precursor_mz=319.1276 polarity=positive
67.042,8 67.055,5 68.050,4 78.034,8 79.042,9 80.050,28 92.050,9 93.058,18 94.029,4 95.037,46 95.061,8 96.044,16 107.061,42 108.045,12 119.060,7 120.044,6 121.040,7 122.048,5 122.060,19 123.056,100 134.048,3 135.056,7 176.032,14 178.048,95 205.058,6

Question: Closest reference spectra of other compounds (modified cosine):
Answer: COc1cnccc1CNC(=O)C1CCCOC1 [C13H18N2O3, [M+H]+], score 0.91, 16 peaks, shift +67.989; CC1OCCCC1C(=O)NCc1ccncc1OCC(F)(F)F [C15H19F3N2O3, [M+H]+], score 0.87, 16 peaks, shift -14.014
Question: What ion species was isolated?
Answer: [M+H]+
Question: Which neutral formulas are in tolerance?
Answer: C7H17F3N8OS (+1.6 ppm), C15H21F2O3P (+2.2 ppm), C14H17F3N2O3 (+3.8 ppm), C10H16F2N8S (+5.2 ppm), C14H20ClF5 (+9.3 ppm); 58 CHNOPSFCl formulas within 10 ppm
Question: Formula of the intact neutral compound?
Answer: C14H17F3N2O3
Question: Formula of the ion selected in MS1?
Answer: C14H18F3N2O3+
Question: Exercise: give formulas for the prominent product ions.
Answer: 178.048 C7H7F3NO+; 123.056 C6H7N2O+; 122.060 C7H8NO+; 107.061 C6H7N2+; 96.044 C5H6NO+; 95.037 C5H5NO+; 93.058 C6H7N+; 80.050 C5H6N+
Question: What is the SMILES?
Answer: O=C(NCc1ccncc1OCC(F)(F)F)C1CCCOC1
Question: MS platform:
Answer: Bruker timsTOF Pro 2
Question: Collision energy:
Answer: 60 eV
